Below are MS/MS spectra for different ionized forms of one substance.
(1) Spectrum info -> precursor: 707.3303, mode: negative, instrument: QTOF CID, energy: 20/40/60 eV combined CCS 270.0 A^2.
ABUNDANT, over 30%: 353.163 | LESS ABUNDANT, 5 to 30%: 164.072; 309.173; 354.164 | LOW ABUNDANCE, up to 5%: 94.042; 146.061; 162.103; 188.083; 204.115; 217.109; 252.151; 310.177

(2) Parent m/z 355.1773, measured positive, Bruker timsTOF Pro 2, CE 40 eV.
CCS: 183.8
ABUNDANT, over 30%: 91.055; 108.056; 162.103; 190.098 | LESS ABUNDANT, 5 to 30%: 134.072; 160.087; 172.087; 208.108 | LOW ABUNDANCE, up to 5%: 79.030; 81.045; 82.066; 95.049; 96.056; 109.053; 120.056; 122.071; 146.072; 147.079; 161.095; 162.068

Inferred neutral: 354.1688 from 707.3303 as [2M-H]-, 354.1700 from 355.1773 as [M+H]+
1. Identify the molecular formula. C19H22N4O3
2. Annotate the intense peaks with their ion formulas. from the [2M-H]- precursor, 353.163 C19H21N4O3-; 309.173 C18H21N4O-; 204.115 C11H14N3O-; 164.072 C9H10NO2-; 94.042 C4H4N3-
3. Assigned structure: O=C(O)CN(Cc1ccccc1)C(=O)C1CCN(c2cnccn2)CC1
4. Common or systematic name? 2-{N-benzyl-1-[1-(pyrazin-2-yl)piperidin-4-yl]formamido}acetic acid
